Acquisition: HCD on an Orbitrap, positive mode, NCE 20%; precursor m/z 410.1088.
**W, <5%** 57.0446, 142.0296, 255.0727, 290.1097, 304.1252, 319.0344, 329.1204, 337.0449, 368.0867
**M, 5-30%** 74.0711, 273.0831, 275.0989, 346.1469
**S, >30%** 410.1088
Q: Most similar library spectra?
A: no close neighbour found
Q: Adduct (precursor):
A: [M+H]+
Q: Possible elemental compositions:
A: C17H17F2N5O3S (-1.2 ppm), C18H19NO10 (+1.5 ppm), C9H16ClF4N9O3 (+3.5 ppm), C19H18ClF6N (-4.1 ppm), C10H24ClN5O8S (-4.6 ppm); 97 CHNOPSFCl formulas within 5 ppm
Q: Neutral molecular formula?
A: C17H17F2N5O3S
Q: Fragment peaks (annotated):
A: 368.0867 C16H16F2N3O3S+; 346.1469 C17H18F2N5O+; 337.0449 C15H11F2N2O3S+; 275.0989 C15H13F2N2O+; 273.0831 C15H11F2N2O+; 74.0711 C2H8N3+
Q: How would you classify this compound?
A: Benzenoids > Benzene and substituted derivatives > Anilides
Q: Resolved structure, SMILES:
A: c1cc(NC(=O)c2ccc(F)cn2)cc(C2(C)CS(=O)(=O)N(C)C(N)=N2)c1F
Q: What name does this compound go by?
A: Verubecestat
